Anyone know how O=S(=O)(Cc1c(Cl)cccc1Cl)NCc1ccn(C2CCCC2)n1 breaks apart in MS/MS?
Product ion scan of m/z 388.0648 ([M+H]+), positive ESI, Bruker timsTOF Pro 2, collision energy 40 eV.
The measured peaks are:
81.046=100.0
149.108=73.8
158.977=65.3
83.061=4.3
